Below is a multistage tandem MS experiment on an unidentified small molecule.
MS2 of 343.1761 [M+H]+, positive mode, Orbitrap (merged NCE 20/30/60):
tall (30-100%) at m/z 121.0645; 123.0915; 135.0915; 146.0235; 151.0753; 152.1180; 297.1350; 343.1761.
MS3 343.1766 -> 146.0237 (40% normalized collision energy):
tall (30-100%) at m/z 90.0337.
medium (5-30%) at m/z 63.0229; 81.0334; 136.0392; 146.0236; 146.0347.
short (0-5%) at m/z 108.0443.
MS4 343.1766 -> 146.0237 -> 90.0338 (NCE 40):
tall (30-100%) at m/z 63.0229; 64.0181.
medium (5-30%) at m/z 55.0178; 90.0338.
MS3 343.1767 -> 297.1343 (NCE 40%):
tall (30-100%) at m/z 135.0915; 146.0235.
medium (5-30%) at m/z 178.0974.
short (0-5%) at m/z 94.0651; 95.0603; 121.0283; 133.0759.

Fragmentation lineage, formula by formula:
C18H23N4O3+ -(C10H19N3O)-> C8H4NO2+ -(C2O2)-> C6H4N+
C18H23N4O3+ -(C2H6O)-> C16H17N4O2+
- Candidate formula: C18H22N4O3
- Molecular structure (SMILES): CCOC(=O)c1ccc(NC(=O)N2CCC(c3cnn(C)c3)C2)cc1
